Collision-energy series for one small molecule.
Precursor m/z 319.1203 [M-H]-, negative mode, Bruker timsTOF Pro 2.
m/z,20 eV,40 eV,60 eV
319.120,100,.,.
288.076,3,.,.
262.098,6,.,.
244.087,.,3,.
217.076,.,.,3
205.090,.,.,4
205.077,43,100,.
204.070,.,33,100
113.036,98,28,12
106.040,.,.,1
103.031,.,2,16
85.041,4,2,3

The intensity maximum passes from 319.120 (C18H15N4O2-) at low energy to 204.070 (C14H8N2-) at high energy.
Formula	C18H16N4O2
Smiles	CNC(=O)CNC(=O)c1cc(-c2cccnc2)nc2ccccc12
